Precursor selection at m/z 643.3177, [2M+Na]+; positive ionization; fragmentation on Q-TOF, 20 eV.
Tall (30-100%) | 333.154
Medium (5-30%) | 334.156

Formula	C14H22N4O4
